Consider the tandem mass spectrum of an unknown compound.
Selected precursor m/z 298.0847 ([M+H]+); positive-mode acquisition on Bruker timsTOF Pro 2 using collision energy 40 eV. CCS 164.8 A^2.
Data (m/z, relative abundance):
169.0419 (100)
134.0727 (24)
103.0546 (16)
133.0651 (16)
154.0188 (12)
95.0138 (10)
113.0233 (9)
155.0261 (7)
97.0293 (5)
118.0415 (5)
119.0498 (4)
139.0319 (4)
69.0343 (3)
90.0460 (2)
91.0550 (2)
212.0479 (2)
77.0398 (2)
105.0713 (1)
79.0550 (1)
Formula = C14H16ClNO4
Rdbe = 7
Groups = carboxylic acid, amide, methoxy, benzene ring, aryl chloride
Smiles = C1CC1(C(=O)O)C(=O)NCCc1ccc(OC)cc1Cl
